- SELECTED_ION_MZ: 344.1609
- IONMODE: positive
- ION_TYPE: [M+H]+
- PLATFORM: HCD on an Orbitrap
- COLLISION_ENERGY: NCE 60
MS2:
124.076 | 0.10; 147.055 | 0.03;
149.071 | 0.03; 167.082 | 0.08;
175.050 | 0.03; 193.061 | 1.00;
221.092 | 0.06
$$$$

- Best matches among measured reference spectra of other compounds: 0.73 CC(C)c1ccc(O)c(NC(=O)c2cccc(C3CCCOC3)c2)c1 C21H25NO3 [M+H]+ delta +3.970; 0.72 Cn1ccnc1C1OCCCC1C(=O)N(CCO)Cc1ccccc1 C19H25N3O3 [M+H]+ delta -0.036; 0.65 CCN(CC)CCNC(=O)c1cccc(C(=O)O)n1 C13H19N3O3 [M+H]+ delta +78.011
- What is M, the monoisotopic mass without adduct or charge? 343.1532
- Candidate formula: C18H21N3O4
- Which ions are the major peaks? 193.061 C9H9N2O3+, 167.082 C8H11N2O2+, 124.076 C7H10NO+
- Structural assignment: CCOC(=O)c1cc(NC(=O)Nc2cccc(OC)c2)c(C)nc1C
